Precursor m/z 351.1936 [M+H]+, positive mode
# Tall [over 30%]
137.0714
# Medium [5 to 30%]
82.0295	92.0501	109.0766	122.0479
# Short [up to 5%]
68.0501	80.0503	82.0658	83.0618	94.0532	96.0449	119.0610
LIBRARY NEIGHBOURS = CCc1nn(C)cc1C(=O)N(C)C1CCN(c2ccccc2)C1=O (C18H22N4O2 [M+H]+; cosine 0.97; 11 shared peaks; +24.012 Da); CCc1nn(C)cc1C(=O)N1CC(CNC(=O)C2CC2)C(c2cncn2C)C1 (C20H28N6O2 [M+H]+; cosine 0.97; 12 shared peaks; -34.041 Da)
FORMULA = C19H22N6O
PRECURSOR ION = C19H23N6O+
SMILES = CCc1nn(C)cc1C(=O)N1CCCC1c1nc(-c2ccccc2)n[nH]1
NAME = 5-[1-(3-ethyl-1-methyl-1H-pyrazole-4-carbonyl)pyrrolidin-2-yl]-3-phenyl-1H-1,2,4-triazole
INSTRUMENT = Bruker timsTOF Pro 2
COLLISION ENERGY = 60 eV
CCS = 187.5
